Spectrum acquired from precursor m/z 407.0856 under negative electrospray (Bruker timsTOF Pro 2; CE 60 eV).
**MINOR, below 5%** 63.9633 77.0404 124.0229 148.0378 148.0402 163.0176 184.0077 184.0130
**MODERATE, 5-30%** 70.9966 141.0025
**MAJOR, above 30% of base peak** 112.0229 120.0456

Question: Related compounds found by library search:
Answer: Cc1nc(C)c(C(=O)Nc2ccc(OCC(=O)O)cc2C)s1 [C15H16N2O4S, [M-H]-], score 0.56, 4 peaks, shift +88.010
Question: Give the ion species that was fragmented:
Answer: [M-H]-
Question: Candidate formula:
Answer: C17H20N4O4S2
Question: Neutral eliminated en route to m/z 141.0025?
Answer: C11H14N4O2S
Question: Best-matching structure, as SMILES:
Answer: Cc1nc(CCNC(=O)c2cccc(S(=O)(=O)N3CCNC(=O)C3)c2)cs1
